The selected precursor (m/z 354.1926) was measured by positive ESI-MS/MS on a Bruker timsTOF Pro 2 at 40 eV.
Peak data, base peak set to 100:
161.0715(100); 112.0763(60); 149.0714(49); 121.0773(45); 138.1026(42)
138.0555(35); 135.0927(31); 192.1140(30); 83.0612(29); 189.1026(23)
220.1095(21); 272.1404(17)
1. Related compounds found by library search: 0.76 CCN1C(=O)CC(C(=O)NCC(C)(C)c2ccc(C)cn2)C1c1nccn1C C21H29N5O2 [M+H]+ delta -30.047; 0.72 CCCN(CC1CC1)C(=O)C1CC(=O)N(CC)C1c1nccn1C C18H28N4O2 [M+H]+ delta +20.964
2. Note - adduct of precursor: [M+H]+
3. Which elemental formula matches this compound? C19H23N5O2
4. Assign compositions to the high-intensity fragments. 161.0715 C9H9N2O+, 149.0714 C8H9N2O+, 138.1026 C7H12N3+, 121.0773 C7H9N2+, 112.0763 C6H10NO+
5. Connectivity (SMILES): CCN1C(=O)CC(C(=O)Nc2cccnc2C2CC2)C1c1nccn1C
